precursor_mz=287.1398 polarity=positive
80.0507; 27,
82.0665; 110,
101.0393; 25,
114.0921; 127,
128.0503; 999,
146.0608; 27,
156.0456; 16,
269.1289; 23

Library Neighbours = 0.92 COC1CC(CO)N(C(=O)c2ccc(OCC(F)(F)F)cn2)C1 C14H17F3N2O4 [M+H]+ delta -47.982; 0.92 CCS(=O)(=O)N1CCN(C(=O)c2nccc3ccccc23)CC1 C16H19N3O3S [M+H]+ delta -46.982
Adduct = [M+H]+
Candidate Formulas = C16H18N2O3 (+2.7 ppm), C8H22N4O5S (+5.0 ppm), C13H22N2O3S (-9.1 ppm); 31 CHNOPSFCl formulas within 10 ppm
Formula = C16H18N2O3
Fragments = 128.0503 C9H6N+, 114.0921 C6H12NO+, 82.0665 C5H8N+
Smiles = COC1CC(CO)N(C(=O)c2nccc3ccccc23)C1
Instrument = Bruker timsTOF Pro 2
Collision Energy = 40 eV
Ccs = 162.2
